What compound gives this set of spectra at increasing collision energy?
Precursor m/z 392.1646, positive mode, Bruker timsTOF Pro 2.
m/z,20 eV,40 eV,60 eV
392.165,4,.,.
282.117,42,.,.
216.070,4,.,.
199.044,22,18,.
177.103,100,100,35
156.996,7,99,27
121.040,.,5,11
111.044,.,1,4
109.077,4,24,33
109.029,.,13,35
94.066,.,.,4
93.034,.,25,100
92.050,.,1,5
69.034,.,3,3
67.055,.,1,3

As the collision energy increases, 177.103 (C10H13N2O+) gives way to 93.034 (C6H5O+) as the dominant ion.
- By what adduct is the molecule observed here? [M+H]+
- Fragment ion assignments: 282.117 C14H20NO3S+, 199.044 C9H11O3S+, 177.103 C10H13N2O+, 156.996 C6H5O3S+, 121.040 C6H5N2O+, 109.077 C6H9N2+, 93.034 C6H5O+
- Formula: C19H25N3O4S
- Molecular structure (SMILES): CC(C)Oc1ccc(S(=O)(=O)NC2(c3noc(C4CC4)n3)CCCC2)cc1
